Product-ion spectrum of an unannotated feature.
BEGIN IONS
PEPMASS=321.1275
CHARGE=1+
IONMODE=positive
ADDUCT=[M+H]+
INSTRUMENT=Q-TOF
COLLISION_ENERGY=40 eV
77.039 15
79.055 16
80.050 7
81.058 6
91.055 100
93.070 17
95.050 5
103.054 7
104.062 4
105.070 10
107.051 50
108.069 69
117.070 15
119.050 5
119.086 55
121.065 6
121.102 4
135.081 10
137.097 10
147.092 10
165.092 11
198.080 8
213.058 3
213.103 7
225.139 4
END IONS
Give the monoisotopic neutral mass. 320.1195
Parent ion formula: C16H21N2O3S+
Fragmentation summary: 135.081 C9H11O+; 119.086 C9H11+; 117.070 C9H9+; 108.069 C6H8N2+; 105.070 C8H9+; 91.055 C7H7+; 79.055 C6H7+; 77.039 C6H5+
How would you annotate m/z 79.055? C6H7+
Which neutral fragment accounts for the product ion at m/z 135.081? C7H10N2O2S
Are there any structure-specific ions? 91.055 = benzyl/tropylium; 77.039 = phenyl
Write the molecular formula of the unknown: C16H20N2O3S
Rings/DBs: 8
What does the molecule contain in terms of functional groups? methoxy; sulfonamide; benzene ring; pyridine
SMILES: COc1ccc(C(C)C)cc1S(=O)(=O)Nc1ncccc1C
